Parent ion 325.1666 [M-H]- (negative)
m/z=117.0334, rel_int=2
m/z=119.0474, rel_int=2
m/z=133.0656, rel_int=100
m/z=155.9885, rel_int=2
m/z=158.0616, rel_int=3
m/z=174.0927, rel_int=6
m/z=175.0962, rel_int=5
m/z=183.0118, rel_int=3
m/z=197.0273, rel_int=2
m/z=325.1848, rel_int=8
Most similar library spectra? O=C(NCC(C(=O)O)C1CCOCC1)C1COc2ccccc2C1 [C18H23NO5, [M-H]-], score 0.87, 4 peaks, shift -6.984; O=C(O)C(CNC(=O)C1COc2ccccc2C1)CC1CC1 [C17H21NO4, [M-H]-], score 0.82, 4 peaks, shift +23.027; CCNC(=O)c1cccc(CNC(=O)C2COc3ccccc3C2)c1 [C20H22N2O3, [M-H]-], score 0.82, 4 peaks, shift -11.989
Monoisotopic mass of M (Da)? 326.1743
Provide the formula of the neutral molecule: C18H22N4O2
Key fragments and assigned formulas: 174.0927 C11H12NO-; 158.0616 C10H8NO-; 133.0656 C9H9O-
Canonical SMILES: Cc1cc(CNC(=O)NC(C)c2oc3ccccc3c2C)n(C)n1
MS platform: Bruker timsTOF Pro 2
CE: 40 eV
CCS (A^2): 186.8
